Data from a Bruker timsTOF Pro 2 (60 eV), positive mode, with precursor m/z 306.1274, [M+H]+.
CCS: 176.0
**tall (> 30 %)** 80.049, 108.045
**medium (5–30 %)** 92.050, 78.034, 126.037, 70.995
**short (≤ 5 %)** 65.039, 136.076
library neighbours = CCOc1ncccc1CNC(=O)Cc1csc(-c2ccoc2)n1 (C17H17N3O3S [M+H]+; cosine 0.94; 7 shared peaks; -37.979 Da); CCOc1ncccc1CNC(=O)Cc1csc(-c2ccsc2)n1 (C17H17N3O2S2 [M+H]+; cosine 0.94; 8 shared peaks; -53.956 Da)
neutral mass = 305.1198
formula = C15H19N3O2S
fragments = 126.037 C6H8NS+, 108.045 C6H6NO+, 92.050 C6H6N+, 80.049 C5H6N+, 78.034 C5H4N+
smiles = CCOc1ncccc1CNC(=O)Cc1csc(CC)n1
